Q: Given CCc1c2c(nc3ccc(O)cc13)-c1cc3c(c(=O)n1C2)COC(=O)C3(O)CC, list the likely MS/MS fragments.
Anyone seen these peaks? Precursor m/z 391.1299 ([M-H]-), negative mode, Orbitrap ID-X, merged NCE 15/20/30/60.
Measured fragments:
247.0866   2, 262.1098   5, 273.1024   3, 275.0816   3, 290.1049   3, 303.1128   4, 304.1206   4, 317.0917   3, 331.1077   21, 332.1153   30, 347.1383   100, 391.1284   4
